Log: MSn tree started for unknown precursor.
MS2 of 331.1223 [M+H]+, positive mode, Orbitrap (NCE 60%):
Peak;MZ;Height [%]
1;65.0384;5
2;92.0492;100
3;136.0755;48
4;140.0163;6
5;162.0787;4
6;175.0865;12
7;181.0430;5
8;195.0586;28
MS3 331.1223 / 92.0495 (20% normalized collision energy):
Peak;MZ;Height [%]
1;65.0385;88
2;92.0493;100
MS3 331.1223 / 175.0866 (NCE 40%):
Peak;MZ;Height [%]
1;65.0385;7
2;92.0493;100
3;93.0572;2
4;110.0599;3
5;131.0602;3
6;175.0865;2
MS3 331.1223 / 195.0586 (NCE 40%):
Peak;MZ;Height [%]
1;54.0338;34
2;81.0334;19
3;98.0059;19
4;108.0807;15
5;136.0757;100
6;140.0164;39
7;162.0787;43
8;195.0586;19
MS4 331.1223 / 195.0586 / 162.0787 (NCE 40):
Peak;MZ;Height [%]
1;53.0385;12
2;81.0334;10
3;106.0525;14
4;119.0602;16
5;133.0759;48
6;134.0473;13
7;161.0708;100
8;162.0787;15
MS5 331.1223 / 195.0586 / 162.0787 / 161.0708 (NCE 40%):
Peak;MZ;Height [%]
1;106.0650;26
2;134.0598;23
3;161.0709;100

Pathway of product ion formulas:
C16H19N4O2S+, minus C10H13N3O2S gives C6H6N+
C16H19N4O2S+, minus C6H8N2OS gives C10H11N2O+
C16H19N4O2S+, minus C7H8N2O gives C9H11N2OS+, minus HS gives C9H10N2O+, minus H gives C9H9N2O+
{"formula": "C16H18N4O2S", "smiles": "CCc1cc(=O)n2c(n1)SCC2CC(=O)NCc1ccncc1"}
